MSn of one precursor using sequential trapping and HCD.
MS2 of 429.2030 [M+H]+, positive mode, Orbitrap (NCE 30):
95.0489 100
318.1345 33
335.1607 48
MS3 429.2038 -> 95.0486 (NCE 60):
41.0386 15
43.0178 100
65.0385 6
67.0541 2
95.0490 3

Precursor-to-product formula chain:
C24H25N6O2+ -(C18H18N6O)-> C6H7O+
Question: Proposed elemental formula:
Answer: C24H24N6O2
Question: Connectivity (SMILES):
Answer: Cc1ccc(CNC(=O)CCc2nnc3c4cc(-c5ccc(C)c(C)c5)nn4ccn23)o1
